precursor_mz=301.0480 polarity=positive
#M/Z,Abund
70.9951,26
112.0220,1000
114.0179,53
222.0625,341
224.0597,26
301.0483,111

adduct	[M+H]+
formula	C12H13FN2O2S2
smiles	Cc1nc(CN(c2ccc(F)cc2)S(C)(=O)=O)cs1
instrument	Bruker timsTOF Pro 2
collision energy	20 eV
ccs	161.8
